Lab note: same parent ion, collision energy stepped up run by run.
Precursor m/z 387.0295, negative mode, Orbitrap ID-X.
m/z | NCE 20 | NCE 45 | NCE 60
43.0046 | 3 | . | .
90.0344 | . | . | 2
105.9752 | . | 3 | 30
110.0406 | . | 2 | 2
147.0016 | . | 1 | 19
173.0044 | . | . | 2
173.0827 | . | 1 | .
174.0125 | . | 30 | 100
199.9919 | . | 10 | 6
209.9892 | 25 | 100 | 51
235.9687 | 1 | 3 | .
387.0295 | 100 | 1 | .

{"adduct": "[M-H]-", "formula": "C15H12ClF3N4OS", "smiles": "O=C(Nc1cnc(-c2ccc(Cl)s2)nc1)N1CC2CC2(C(F)(F)F)C1"}
